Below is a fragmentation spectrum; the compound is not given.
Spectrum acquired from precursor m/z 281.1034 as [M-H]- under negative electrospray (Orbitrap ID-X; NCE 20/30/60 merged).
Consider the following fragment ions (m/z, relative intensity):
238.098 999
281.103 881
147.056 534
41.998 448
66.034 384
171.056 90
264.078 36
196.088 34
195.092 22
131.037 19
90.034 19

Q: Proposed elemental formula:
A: C15H14N4O2
Q: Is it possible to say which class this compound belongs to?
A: Indolines
Q: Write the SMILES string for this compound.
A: CC(=C1C(=O)Nc2ccc(NC(N)=O)cc21)c1ccc[nH]1
